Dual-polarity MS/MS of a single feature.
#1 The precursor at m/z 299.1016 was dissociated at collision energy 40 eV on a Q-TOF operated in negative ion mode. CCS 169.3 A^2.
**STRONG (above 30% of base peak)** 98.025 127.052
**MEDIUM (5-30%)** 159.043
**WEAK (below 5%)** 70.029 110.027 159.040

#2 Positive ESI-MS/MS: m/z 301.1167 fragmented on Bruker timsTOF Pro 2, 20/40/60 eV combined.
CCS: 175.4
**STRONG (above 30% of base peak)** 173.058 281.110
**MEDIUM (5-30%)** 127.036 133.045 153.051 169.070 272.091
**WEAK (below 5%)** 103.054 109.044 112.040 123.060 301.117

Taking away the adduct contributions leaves 300.1089 from 299.1016 as [M-H]-; 300.1094 from 301.1167 as [M+H]+.
What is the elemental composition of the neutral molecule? C14H15F3N2O2. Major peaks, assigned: from the [M-H]- precursor, 159.043 C8H6F3-, 127.052 C5H7N2O2-, 98.025 C4H4NO2-, 70.029 C3H4NO-. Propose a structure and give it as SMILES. Cc1cc(C(F)(F)F)ccc1CNC(=O)C1CNC(=O)C1.
